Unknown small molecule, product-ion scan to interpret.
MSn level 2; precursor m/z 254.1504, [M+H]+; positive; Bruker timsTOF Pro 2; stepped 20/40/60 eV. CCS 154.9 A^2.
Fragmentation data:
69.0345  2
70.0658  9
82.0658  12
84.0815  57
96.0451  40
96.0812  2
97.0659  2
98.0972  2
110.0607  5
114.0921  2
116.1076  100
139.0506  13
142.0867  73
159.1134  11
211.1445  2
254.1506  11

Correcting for [M+H]+, the parent compound comes out at 254.1504 - 1.0073 = 253.1431 Da.
Tolerance 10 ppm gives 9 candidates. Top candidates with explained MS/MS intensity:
C12H19N3O3 +1.9 ppm, 99%
C9H20FN3O4 -2.6 ppm, 55%
C7H20ClN7O +5.3 ppm, 56%
The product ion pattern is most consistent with C12H19N3O3 (mass error +1.9 ppm, RDBE 5).
The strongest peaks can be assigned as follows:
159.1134 C7H15N2O2+, loss of C5H5NO
142.0867 C7H12NO2+, loss of C5H8N2O
139.0506 C6H7N2O2+, loss of C6H13NO
116.1076 C6H14NO+, loss of C6H6N2O2
110.0607 C6H8NO+, loss of C6H12N2O2
96.0451 C5H6NO+, loss of C7H14N2O2
84.0815 C5H10N+, loss of C7H10N2O3; tetrahydropyridinium (piperidine type)
82.0658 C5H8N+, loss of C7H12N2O3
70.0658 C4H8N+, loss of C8H12N2O3
Substructures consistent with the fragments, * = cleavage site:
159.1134 *NC(=O)N1CCCC(OC)C1
142.0867 *C(=O)N1CCCC(OC)C1
139.0506 *C(=O)NCc1ncoc1C
116.1076 *N1CCCC(OC)C1
ID: COC1CCCN(C(=O)NCc2ncoc2C)C1  FORMULA: C12H19N3O3
